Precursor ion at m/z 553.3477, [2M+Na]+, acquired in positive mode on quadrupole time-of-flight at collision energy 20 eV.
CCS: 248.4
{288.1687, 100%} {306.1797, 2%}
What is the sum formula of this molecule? C14H23N3O2. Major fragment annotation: 288.1687 C14H23N3NaO2+. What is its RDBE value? 5.
